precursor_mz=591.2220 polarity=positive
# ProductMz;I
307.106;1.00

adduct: [2M+Na]+
neutral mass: 284.1161
formula: C16H16N2O3
fragments: 307.106 C16H16N2NaO3+
instrument: Bruker timsTOF Pro 2
collision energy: 20 eV
ccs: 232.2
